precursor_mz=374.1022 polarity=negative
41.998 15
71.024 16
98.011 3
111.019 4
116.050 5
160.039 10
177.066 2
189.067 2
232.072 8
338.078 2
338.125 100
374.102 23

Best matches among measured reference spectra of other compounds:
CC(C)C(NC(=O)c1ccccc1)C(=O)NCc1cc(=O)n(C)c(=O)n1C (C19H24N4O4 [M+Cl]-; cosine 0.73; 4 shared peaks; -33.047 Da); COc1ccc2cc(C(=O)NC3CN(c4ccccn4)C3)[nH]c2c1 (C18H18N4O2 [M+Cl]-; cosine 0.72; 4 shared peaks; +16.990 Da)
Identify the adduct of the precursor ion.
[M+Cl]-
State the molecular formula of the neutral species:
C17H17N5O3
Which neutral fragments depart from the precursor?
ClH (hydrogen chloride) to 338.125
Proposed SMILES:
c1cccc(C(=O)NCC(=O)NCc2nc(-c3cccn3C)no2)c1
Which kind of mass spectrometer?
Orbitrap ID-X
CE:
merged NCE 15/20/60
